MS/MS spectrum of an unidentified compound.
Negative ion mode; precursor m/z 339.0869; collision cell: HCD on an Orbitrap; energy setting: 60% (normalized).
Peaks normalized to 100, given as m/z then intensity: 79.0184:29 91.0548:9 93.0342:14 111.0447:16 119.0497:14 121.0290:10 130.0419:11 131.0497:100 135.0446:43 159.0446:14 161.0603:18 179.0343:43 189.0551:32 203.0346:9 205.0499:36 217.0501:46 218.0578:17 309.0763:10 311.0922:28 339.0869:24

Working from [M-H]-: M = 339.0869 + 1.0073 = 340.0942 Da.
Even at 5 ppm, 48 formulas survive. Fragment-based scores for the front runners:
C9H14F2N6O6 -0.3 ppm, 100%
C17H18F2O3S -0.9 ppm, 100%
C19H16O6 -1.5 ppm, 100%
C12H16N6O4S -3.5 ppm, 100%
Result: C19H16O6 (-1.5 ppm, RDBE 12). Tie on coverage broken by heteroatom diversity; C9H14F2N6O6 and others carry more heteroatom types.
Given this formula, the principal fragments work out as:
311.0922 C18H15O5-, loss of carbon monoxide (CO)
217.0501 C12H9O4-, loss of C7H6O2
205.0499 C11H9O4-, loss of C8H6O2
189.0551 C11H9O3-, loss of C8H6O3
161.0603 C10H9O2-, loss of C9H6O4
135.0446 C8H7O2-, loss of C11H8O4
79.0184 C5H3O-, loss of C14H12O5
Solution: Methylophiopogonone A (C19H16O6), SMILES Cc1c(O)c(C)c2occ(Cc3ccc4c(c3)OCO4)c(=O)c2c1O.
Biosynthesis-based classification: Polyketides / Chromanes / Chromones
